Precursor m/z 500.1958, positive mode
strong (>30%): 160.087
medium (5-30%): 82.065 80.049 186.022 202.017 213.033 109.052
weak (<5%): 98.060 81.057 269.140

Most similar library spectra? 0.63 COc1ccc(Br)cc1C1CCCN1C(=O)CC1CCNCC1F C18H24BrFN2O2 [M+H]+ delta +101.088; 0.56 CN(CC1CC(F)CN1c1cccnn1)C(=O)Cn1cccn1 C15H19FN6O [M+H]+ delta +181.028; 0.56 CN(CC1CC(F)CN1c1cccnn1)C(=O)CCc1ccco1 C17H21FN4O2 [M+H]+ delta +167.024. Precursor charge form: [M+H]+. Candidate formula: C24H29N5O5S. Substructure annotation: ester, amide, sulfonamide, benzene ring, piperidine, imidazole. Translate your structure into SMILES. CCOC(=O)c1c(C)[nH]c(C)c1S(=O)(=O)N1CCC(C(=O)N2CCn3c2nc2ccccc23)CC1. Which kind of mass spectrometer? Orbitrap ID-X. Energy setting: NCE 60.
